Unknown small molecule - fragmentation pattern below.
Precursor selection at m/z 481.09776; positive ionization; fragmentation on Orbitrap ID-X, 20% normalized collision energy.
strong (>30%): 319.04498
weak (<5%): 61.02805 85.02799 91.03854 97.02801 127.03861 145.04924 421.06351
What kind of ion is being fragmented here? [M+H]+
The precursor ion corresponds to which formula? C21H21O13+
Identify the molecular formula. C21H20O13
Compute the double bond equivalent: 12
Class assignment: Flavonoid glycosides
Biosynthetic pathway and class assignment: Shikimates and Phenylpropanoids > Flavonoids
Report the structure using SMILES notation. O=c1c(OC2OC(CO)C(O)C(O)C2O)c(-c2cc(O)c(O)c(O)c2)oc2cc(O)cc(O)c12
What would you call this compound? myricetin-3-O-hexoside
